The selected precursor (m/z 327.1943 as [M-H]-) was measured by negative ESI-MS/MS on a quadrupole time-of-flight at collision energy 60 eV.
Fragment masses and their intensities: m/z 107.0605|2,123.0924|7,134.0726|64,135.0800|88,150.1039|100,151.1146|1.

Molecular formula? C17H24N6O
Assigned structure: CN(C)c1ncccc1CNC(=O)Nc1cnc(C(C)(C)C)nc1
